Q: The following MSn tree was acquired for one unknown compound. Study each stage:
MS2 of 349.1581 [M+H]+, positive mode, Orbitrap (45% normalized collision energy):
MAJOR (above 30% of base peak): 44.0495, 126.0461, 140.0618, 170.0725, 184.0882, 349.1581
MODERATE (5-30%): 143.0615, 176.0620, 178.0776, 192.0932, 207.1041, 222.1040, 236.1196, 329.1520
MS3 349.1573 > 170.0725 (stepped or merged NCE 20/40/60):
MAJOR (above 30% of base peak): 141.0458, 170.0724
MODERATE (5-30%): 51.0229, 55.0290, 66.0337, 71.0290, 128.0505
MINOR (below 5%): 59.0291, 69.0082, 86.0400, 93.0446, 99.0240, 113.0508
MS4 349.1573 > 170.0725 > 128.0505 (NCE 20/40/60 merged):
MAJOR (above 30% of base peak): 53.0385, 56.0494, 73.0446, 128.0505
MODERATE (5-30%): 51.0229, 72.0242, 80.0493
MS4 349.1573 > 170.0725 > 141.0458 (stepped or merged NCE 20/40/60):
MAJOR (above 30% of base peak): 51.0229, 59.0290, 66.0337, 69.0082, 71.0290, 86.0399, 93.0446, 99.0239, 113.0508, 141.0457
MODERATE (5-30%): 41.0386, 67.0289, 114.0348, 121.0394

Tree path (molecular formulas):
C16H19F2N6O+ -(C9H10FN3)-> C7H9FN3O+ -(CH2N2)-> C6H7FNO+
C16H19F2N6O+ -(C9H10FN3)-> C7H9FN3O+ -(CH3N)-> C6H6FN2O+
FORMULA	C16H18F2N6O
SMILES	CCc1nc(N2CC3CN(c4ncc(F)cn4)CC3C2)[nH]c(=O)c1F
